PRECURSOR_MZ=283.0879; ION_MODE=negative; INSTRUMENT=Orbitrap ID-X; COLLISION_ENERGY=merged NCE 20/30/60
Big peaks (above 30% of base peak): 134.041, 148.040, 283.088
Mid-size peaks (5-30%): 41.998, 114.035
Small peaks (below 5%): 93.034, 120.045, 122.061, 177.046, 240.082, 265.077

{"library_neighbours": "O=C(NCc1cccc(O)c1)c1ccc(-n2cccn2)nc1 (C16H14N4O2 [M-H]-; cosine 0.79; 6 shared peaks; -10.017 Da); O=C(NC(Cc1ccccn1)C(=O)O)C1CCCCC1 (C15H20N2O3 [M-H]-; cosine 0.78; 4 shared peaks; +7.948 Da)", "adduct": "[M-H]-", "candidate_formulas": "C11H13F5N2O (+1.3 ppm), C9H10F2N8O (+2.2 ppm), C11H16N4O3S (+3.0 ppm), C16H13FN2O2 (-3.3 ppm), C7H15F2N6O2P (-3.7 ppm); 16 CHNOPSFCl formulas within 5 ppm", "formula": "C16H13FN2O2", "fragments": "177.046 C9H6FN2O-, 148.040 C8H6NO2-, 134.041 C8H5FN-, 114.035 C8H4N-, 41.998 CNO-", "diagnostic_ions": "41.998 = cyanate", "smiles": "O=C(NCc1cccc(O)c1)c1cc2cc(F)ccc2[nH]1"}
